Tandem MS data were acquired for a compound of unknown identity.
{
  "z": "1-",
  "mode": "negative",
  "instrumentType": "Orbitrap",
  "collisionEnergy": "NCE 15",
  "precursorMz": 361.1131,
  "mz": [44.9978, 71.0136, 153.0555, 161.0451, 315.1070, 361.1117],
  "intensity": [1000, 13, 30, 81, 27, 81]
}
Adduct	[M+HCOO]-
Formula	C14H20O8
Smiles	COc1ccc(OC2OC(CO)C(O)C(O)C2O)cc1OC
Name	3,4-Dimethoxyphenyl beta-D-glucoside
